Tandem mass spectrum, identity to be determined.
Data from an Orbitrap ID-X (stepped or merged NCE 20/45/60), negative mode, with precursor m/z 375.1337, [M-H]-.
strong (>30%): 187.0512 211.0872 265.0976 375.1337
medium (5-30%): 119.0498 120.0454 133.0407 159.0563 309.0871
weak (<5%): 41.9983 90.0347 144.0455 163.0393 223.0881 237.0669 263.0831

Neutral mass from [M-H]-: 375.1337 + 1.0073 = 376.1410 Da.
How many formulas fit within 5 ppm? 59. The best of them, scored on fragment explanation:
C15H17FN8O3 +0.6 ppm, 100%
C16H21N6O3P -0.8 ppm, 100%
C12H18F2N8O4 -2.5 ppm, 100%
C22H20N2O4 -3.5 ppm, 100%
Candidate C22H20N2O4 preferred (-3.5 ppm, RDBE 14); candidates such as C15H17FN8O3 achieve the same coverage only with more heteroatom kinds.
My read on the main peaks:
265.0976 C16H13N2O2-, loss of C6H6O2
211.0872 C13H11N2O-, loss of C9H8O3
163.0393 C9H7O3-, loss of C13H12N2O
159.0563 C9H7N2O-, loss of C13H12O3
133.0407 C7H5N2O-, loss of C15H14O3
120.0454 C7H6NO-, loss of C15H13NO3
119.0498 C8H7O-, loss of C14H12N2O3
Portions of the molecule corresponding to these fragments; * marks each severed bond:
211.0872 *Nc1cccc(NC(=O)c2ccccc2)c1
163.0393 *C(=O)C1C2CC3OC(=O)C1C3C2
120.0454 *NC(=O)c1ccccc1
This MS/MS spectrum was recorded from O=C(Nc1cccc(NC(=O)C2C3CC4OC(=O)C2C4C3)c1)c1ccccc1, which has the formula C22H20N2O4.
